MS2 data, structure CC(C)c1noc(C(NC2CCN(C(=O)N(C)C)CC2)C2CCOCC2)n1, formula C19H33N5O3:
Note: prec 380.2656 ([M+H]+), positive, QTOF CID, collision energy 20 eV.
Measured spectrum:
MAJOR [over 30%]: 154.123 [C9H16NO+] / 268.202 [C14H26N3O2+]
MODERATE [5 to 30%]: 155.121 / 380.266 [C19H34N5O3+]
MINOR [up to 5%]: 223.144 [C12H19N2O2+] / 335.208 [C17H27N4O3+]
